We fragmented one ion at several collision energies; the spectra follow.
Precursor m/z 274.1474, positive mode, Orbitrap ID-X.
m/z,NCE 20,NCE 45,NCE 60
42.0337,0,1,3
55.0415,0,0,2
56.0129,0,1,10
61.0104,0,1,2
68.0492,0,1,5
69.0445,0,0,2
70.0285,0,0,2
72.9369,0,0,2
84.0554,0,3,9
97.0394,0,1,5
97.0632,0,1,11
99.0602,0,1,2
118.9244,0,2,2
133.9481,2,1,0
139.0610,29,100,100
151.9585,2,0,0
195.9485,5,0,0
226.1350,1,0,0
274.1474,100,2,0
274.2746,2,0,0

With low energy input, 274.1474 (C11H18F2N5O+) is the prominent product ion; with high energy input, 139.0610 (C5H7N4O+) is.
{"adduct": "[M+H]+", "formula": "C11H17F2N5O", "smiles": "Cn1nncc1CNC(=O)NC1CCC(F)(F)CC1"}
